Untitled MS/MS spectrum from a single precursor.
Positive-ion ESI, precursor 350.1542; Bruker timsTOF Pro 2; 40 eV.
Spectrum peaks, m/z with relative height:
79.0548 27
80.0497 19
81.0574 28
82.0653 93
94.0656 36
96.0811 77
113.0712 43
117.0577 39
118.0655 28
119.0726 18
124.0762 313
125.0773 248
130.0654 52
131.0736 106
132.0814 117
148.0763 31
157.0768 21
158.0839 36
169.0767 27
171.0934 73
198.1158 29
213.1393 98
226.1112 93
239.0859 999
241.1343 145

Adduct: [M+H]+
Neutral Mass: 349.1460
Precursor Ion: C17H24N3O3S+
Fragments: 241.1343 C15H17N2O+, 239.0859 C11H15N2O2S+, 132.0814 C9H10N+, 131.0736 C9H9N+, 124.0762 C7H10NO+
Formula: C17H23N3O3S
Rdbe: 8
Groups: aniline nitrogen, sulfonamide, benzene ring
Smiles: CCNS(=O)(=O)c1ccc2c(c1)N(Cc1ncc(C(C)C)o1)CC2
